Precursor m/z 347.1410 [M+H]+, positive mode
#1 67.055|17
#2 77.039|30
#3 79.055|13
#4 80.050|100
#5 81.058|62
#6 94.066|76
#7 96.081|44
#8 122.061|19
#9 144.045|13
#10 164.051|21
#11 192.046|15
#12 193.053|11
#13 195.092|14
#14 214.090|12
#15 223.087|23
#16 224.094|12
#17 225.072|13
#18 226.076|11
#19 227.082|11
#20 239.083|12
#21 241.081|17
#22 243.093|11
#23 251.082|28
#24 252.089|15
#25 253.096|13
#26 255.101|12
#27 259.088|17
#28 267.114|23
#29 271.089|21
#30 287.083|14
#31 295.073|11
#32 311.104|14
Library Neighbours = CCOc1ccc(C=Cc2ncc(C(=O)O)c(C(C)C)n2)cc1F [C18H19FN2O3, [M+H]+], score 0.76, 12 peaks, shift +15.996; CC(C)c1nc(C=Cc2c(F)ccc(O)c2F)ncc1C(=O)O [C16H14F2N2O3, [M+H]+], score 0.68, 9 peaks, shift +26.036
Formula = C18H19FN2O4
Groups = carboxylic acid; methoxy; benzene ring; pyrimidine; aryl fluoride
Smiles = C(=Cc1ncc(C(=O)O)c(C(C)C)n1)c1cc(OC)c(OC)cc1F
Instrument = Bruker timsTOF Pro 2
Collision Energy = 60 eV
Ccs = 190.0
